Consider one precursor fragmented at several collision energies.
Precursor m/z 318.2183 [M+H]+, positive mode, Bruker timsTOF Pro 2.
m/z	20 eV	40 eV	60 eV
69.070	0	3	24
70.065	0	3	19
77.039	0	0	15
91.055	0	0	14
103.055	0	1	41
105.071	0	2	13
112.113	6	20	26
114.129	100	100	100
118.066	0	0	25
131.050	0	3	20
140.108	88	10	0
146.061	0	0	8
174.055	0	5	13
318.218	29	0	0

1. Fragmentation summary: 174.055 C10H8NO2+; 140.108 C8H14NO+; 131.050 C9H7O+; 118.066 C8H8N+; 114.129 C7H16N+; 112.113 C7H14N+; 105.071 C8H9+; 103.055 C8H7+
2. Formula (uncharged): C18H27N3O2
3. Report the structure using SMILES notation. CNC(=O)c1cccc(CCNC(=O)N2CCC(C)CC2C)c1
